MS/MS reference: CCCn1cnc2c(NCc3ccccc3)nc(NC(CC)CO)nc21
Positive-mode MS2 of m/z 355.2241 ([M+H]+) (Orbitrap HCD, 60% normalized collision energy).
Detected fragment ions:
mz = 91.054; 150.065; 163.073; 164.081; 191.104; 192.112; 205.120; 217.120; 231.136; 233.152; 241.120
Abund = 999; 88; 33; 22; 46; 43; 30; 26; 23; 250; 22
annotation = C7H7+; -; -; -; C8H11N6+; -; C9H13N6+; C10H13N6+; C11H15N6+; C11H17N6+; C12H13N6+
